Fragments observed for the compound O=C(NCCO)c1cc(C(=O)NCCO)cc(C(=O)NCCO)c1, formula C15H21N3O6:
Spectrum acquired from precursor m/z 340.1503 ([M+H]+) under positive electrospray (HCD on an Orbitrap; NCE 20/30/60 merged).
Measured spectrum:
strong (>30%): 279.098 190.050
medium (5-30%): 165.019 297.109 164.071 44.049 340.151 162.055
